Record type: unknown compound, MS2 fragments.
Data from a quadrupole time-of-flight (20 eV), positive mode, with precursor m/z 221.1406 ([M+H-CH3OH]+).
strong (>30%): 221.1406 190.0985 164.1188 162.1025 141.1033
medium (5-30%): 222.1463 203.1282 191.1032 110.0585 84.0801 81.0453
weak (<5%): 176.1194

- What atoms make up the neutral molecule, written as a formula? C12H20N4O2
- Connectivity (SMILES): CNC(=O)C1(COC)CCCN1Cc1cc[nH]n1
